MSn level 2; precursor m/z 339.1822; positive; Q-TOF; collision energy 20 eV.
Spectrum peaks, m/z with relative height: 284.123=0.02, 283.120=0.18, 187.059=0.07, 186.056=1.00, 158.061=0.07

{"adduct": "[M+H]+", "formula": "C19H22N4O2", "smiles": "N(C(=O)COc1cccc2cccnc12)c1cc(C)nn1C(C)(C)C"}
